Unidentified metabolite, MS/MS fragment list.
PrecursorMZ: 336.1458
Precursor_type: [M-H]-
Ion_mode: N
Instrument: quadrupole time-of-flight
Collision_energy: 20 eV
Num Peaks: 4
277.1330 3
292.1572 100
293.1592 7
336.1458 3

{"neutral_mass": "337.1539", "precursor_ion": "C18H18N5O2-", "neutral_losses": "CO2 (carbon dioxide) to 292.1572", "formula": "C18H19N5O2", "rdbe": "12", "groups": "carboxylic acid; pyridine; pyrazole", "smiles": "Cc1nn(C)c2nc(C=Cc3ccnn3CC3CC3)cc(C(=O)O)c12"}
